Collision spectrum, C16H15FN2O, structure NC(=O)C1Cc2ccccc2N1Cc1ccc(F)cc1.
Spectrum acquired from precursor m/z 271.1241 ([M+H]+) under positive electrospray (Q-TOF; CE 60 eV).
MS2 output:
83.030 -- 30; 89.040 -- 4; 91.055 -- 4; 109.046 -- 100 (C7H6F+); 118.066 -- 9
